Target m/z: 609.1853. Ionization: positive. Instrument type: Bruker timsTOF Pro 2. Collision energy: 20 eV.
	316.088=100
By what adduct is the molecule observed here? [2M+Na]+. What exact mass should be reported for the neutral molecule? 293.0976. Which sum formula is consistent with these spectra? C14H13F2N3O2. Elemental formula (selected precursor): C28H26F4N6NaO4+. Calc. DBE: 9.
